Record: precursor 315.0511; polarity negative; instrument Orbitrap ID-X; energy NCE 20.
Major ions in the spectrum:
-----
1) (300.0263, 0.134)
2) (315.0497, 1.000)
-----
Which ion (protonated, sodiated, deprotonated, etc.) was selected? [M-H]-
What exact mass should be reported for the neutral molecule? 316.0583
Any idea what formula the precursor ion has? C16H11O7-
Assign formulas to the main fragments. 300.0263 C15H8O7-
Deduce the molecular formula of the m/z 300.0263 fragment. C15H8O7-
Observed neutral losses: CH3 (a methyl radical) to 300.0263
Give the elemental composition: C16H12O7
rdbe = 11
Classification: Phenylpropanoids and polyketides > Flavonoids > Flavones
Classify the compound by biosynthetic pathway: Shikimates and Phenylpropanoids; Flavonoids; Flavonols
Please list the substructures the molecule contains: phenol, methoxy, benzene ring
Name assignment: Isorhamnetin
Give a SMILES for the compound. Oc1ccc(-c2oc3cc(O)cc(O)c3c(=O)c2O)cc1OC
